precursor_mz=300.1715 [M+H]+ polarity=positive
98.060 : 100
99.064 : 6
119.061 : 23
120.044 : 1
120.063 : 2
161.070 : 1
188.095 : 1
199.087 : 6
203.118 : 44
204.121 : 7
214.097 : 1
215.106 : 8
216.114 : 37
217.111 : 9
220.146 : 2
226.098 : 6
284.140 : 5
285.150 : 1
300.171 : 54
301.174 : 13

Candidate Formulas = C12H24F3N3S (-0.3 ppm), C17H21N3O2 (+2.8 ppm), C13H27ClFNO3 (-7.1 ppm), C10H18FN9O (+8.0 ppm); 21 CHNOPSFCl formulas within 10 ppm
Formula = C17H21N3O2
Fragments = 216.114 C12H14N3O+; 199.087 C12H11N2O+; 98.060 C5H8NO+
Smiles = CCc1cc(=O)[nH]c(-c2cccc(NC(=O)C(C)(C)C)c2)n1
Instrument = Bruker timsTOF Pro 2
Collision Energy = 40 eV
Ccs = 178.6
